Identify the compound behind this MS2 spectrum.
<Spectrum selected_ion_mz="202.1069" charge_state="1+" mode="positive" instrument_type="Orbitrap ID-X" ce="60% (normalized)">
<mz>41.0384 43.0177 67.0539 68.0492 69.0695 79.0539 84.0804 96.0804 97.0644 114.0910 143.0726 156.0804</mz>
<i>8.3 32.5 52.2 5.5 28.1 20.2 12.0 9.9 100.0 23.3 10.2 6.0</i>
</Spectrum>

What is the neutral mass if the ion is [M+H]+? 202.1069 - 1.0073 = 201.0996 Da.
Candidates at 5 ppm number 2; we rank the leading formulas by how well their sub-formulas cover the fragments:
C9H15NO4 -2.4 ppm, 95%
C10H16FNS +4.4 ppm, 44%
Peak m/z 97.0644 is consistent with C6H9O+, a subformula of C9H15NO4 but not of C10H16FNS.
Best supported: C9H15NO4, mass error -2.4 ppm, RDBE 3.
Here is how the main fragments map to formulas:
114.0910 C6H12NO+, loss of C3H4O3
97.0644 C6H9O+, loss of C3H7NO3
84.0804 C5H10N+, loss of C4H6O4
79.0539 C6H7+, loss of C3H9NO4
69.0695 C5H9+, loss of C4H7NO4
67.0539 C5H7+, loss of C4H9NO4
43.0177 C2H3O+, loss of C7H13NO3
Parts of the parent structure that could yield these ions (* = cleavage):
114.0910 *NC(*)C1CCOCC1
97.0644 *C(*)C1CCOCC1
All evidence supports C9H15NO4 with the connectivity CC(=O)NC(C(=O)O)C1CCOCC1.
